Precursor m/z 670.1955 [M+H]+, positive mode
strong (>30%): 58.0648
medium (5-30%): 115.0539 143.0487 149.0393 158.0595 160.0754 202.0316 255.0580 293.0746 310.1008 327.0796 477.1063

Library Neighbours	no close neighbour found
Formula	C35H32FN5O4S2
Groups	carboxylic acid; amide; tertiary amine; benzene ring; thiazole; aryl fluoride; alkyne
Smiles	CN(C)CC#Cc1ccc(OCCCc2sc(N3CCc4cccc(C(=O)Nc5nc6ccccc6s5)c4C3)nc2C(=O)O)c(F)c1
Instrument	Orbitrap ID-X, MSn scans merged into one pseudo-MS2
Collision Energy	stepped or merged NCE 20/30/40/60
